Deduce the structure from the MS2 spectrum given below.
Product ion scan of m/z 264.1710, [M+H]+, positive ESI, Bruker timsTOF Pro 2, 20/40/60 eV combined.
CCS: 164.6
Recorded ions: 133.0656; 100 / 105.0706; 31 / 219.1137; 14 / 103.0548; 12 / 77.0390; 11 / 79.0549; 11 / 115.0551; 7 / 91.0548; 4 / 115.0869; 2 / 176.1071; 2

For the [M+H]+ case the neutral comes to 264.1710 - 1.0073 = 263.1637 Da.
A 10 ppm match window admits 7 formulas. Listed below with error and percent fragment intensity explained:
C14H21N3O2 +1.3 ppm, 100%
C9H22ClN7 +4.6 ppm, 60%
C7H18FN9O +7.2 ppm, 92%
The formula C14H21N3O2 best accounts for the observed fragments, at +1.3 ppm and RDBE 6.
Proposed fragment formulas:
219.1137 C12H15N2O2+, loss of dimethylamine or ethylamine (C2H7N)
133.0656 C9H9O+, loss of C5H13N3O
115.0551 C9H7+, loss of C5H15N3O2
105.0706 C8H9+, loss of C6H13N3O2
103.0548 C8H7+, loss of C6H15N3O2
91.0548 C7H7+, loss of C7H15N3O2; benzyl/tropylium
79.0549 C6H7+, loss of C8H15N3O2
77.0390 C6H5+, loss of C8H17N3O2; phenyl
Fragment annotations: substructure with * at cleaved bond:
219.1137 *C(=O)NCCNC(=O)c1ccccc1CC
133.0656 *C(=O)c1ccccc1CC
105.0706 *c1ccccc1CC
103.0548 *c1ccccc1CC
The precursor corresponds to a C14H21N3O2 species with structure CN(C)C(=O)NCCNC(=O)c1ccccc1CC.
